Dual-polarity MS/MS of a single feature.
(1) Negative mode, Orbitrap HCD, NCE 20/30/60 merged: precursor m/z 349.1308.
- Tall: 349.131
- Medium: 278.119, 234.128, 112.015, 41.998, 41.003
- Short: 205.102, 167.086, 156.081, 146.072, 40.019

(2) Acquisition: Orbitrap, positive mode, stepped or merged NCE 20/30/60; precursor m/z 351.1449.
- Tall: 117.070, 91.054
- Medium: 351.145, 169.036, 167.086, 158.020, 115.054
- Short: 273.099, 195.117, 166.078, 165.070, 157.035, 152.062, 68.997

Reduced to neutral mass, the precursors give 350.1381 from 349.1308 as [M-H]-; 350.1376 from 351.1449 as [M+H]+.
1. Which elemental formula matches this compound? C19H18N4O3
2. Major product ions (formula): from the [M-H]- precursor, 167.086 C13H11-, 112.015 C3H2N3O2-, 41.998 CNO-, 41.003 C2HO-
3. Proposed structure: O=C(NCCC(c1ccccc1)c1ccccc1)c1n[nH]c(=O)[nH]c1=O
